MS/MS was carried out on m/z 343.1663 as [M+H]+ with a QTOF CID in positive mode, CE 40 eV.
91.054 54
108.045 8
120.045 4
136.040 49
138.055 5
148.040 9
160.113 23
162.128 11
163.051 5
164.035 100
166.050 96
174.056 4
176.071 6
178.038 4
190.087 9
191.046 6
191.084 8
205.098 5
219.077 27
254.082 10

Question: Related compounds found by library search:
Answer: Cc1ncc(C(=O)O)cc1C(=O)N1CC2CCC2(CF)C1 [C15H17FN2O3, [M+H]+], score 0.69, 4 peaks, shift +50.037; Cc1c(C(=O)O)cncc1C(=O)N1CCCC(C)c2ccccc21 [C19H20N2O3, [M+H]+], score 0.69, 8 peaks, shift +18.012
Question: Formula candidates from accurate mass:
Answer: C15H29F2O2PS (-1.1 ppm), C16H29ClF2OS (-1.6 ppm), C19H22N2O4 (+3.1 ppm); 55 CHNOPSFCl formulas within 10 ppm
Question: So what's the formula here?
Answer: C19H22N2O4
Question: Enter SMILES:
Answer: c1(C(=O)N(Cc2ccccc2)CC(C)(C)O)cc(C(=O)O)cnc1C
